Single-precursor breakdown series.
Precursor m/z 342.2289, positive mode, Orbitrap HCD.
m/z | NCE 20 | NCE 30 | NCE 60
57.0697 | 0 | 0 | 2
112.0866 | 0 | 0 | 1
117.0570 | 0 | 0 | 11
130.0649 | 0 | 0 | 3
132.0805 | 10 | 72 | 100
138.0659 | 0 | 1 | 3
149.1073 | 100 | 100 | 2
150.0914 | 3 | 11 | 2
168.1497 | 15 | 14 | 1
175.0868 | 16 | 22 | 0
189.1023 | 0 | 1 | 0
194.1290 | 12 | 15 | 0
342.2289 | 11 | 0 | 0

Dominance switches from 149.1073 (C9H13N2+) to 132.0805 (C9H10N+) across the collision energy range.
1. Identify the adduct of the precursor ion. [M+H]+
2. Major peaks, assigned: 194.1290 C10H16N3O+, 175.0868 C10H11N2O+, 168.1497 C9H18N3+, 149.1073 C9H13N2+, 132.0805 C9H10N+, 117.0570 C8H7N+
3. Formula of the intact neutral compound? C19H27N5O
4. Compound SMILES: c12ncccc1CCCC2NC(=O)Nc1cnn(CC(C)C)c1CC
